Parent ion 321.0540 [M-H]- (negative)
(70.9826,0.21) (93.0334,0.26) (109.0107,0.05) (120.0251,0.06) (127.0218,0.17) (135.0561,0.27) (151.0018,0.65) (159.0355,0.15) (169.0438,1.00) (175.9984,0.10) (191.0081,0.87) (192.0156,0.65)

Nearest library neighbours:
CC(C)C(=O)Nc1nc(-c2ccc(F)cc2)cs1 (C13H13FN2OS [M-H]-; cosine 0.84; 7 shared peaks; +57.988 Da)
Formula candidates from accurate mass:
C15H15FN2OS2 (+0.9 ppm), C14H11FN2O6 (+3.6 ppm), C10H15F5N2S2 (+5.0 ppm), C9H12ClFN6O4 (+6.3 ppm), C11H13ClF2N4O3 (-9.8 ppm); 96 CHNOPSFCl formulas within 10 ppm
Give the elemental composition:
C15H15FN2OS2
Structure, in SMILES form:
O=C(Nc1nc(-c2ccc(F)cc2)cs1)C1CCSCC1
Assigned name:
N-[4-(4-fluorophenyl)-1,3-thiazol-2-yl]thiane-4-carboxamide
Instrument:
Bruker timsTOF Pro 2
Which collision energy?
60 eV
Collision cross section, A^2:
177.8
